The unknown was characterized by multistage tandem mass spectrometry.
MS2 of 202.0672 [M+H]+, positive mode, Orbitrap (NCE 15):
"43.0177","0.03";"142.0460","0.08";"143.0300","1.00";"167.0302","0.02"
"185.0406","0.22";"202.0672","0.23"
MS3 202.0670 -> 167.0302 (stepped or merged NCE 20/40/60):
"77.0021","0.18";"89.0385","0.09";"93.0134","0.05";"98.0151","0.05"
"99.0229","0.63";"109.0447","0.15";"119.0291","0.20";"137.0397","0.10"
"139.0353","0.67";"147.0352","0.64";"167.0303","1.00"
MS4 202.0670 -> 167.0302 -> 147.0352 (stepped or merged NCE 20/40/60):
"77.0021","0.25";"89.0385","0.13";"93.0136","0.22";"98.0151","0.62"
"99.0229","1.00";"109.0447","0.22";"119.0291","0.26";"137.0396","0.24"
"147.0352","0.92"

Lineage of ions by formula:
C9H10F2NO2+ -(H5NO)-> C9H5F2O+
Formula	C9H9F2NO2
Smiles	NC(CC(=O)O)c1c(F)cccc1F
